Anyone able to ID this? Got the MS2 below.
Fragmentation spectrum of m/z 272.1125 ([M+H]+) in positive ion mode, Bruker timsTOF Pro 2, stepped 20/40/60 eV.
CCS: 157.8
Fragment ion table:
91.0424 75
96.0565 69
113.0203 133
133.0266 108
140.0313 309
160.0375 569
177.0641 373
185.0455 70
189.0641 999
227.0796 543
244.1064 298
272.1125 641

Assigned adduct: [M+H]+. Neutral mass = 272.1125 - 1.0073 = 271.1052 Da.
Exam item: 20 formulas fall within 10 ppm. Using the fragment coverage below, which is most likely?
C6H18FN7S2 +1.1 ppm, 66%
C12H17NO6 -1.3 ppm, 74%
C11H12F3N5 +2.7 ppm, 100%
C13H21NOS2 -4.5 ppm, 74%
With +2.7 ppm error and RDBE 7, C11H12F3N5 fits the fragments better than the alternatives.
How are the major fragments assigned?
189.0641 C8H8F3N2+, loss of C3H5N3
185.0455 C9H6F3N+, loss of C2H7N4
177.0641 C7H8F3N2+, loss of C4H5N3
160.0375 C7H5F3N+, loss of C4H8N4
140.0313 C7H4F2N+, loss of C4H9FN4
96.0565 C4H6N3+, loss of C7H7F3N2
Confirmed: FC(F)(F)c1cnc(NCCc2c[nH]nn2)c(C)c1 (C11H12F3N5).
